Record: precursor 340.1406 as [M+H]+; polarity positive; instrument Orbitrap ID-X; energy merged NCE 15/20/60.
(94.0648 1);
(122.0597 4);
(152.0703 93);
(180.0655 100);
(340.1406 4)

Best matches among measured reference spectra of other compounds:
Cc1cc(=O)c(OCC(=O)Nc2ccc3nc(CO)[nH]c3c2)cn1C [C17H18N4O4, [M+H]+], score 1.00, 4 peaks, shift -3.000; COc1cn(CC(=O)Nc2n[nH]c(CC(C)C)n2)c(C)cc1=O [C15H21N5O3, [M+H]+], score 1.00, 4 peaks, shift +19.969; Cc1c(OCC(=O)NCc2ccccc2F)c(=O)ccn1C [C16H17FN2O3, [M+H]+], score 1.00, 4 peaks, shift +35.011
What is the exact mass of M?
339.1331
Which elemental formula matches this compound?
C17H17N5O3
Give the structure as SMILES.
COc1cn(CC(=O)Nc2cccc(-c3ncn[nH]3)c2)c(C)cc1=O
